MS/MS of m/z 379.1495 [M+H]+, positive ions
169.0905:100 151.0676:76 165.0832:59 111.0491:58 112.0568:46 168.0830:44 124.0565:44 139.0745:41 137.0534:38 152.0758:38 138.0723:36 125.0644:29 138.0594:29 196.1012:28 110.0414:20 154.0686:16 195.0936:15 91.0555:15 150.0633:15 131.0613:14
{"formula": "C19H23FN2O3S", "name": "N-[3-fluoro-5-(morpholin-4-yl)phenyl]-4-(propan-2-yl)benzene-1-sulfonamide", "smiles": "CC(C)c1ccc(S(=O)(=O)Nc2cc(F)cc(N3CCOCC3)c2)cc1", "instrument": "Bruker timsTOF Pro 2", "collision_energy": "60 eV", "ccs": "197.9"}
